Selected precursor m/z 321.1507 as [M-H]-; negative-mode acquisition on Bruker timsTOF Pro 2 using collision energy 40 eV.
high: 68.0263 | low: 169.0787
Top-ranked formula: C14H22N6OS. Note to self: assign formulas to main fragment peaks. 68.0263 C2H2N3-. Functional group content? urea; thiazole. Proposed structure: CCCc1nc(NC(=O)N(C)CCn2cnnc2)sc1CC.
